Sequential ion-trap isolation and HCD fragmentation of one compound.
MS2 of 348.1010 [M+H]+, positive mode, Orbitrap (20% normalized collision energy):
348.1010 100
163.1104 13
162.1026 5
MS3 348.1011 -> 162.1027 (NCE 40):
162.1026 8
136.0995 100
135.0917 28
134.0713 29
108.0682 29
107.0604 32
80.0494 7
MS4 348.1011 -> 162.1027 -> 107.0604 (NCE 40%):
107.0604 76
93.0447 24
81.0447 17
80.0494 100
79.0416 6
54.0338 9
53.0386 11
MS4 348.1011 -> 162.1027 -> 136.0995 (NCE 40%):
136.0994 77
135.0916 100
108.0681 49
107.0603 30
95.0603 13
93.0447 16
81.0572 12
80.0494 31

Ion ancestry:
C16H18N3O4S+ -(C7H6O4S)-> C9H12N3+ -(C3H5N)-> C6H7N2+
C16H18N3O4S+ -(C7H6O4S)-> C9H12N3+ -(CN)-> C8H12N2+
FORMULA: C16H17N3O4S
SMILES: O=S(=O)(Nc1ccc(N2CCCC2)nc1)c1cccc2c1OCO2
